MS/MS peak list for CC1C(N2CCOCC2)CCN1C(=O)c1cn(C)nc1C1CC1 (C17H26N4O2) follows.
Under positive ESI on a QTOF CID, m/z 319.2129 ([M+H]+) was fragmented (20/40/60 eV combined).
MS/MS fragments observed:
**over 30%** 149.072 [C8H9N2O+] 319.213 [C17H27N4O2+] 121.077 [C7H9N2+]
**5 to 30%** 94.066 [C6H8N+] 80.050 [C5H6N+] 151.087 [C8H11N2O+]
**up to 5%** 106.053 [C6H6N2+]
Collision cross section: 178.8
